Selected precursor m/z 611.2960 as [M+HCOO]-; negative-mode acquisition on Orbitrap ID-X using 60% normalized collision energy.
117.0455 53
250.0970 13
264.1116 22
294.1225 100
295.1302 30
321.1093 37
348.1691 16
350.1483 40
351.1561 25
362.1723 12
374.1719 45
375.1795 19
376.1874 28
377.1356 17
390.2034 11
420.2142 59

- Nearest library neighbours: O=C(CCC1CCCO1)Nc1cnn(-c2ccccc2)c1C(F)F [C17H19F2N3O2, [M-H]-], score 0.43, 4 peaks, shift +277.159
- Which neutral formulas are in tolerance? C24H49ClF2N2O6S (+1.8 ppm), C28H38N8O5 (+2.3 ppm), C28H47ClN6S2 (-2.5 ppm), C27H48ClFN2O5S (+3.8 ppm), C38H43ClO2 (+4.7 ppm); 163 CHNOPSFCl formulas within 5 ppm
- Elemental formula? C28H38N8O5
- Fragmentation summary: 117.0455 C7H5N2-
- Unsaturation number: 14
- Inferred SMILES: CC1CN(C(=O)Nc2ccc(-c3nc(N4CCOCC4)c4cnn(CCCCCCC(=O)NO)c4n3)cc2)CCO1
- What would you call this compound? HDACs/mTOR Inhibitor 1
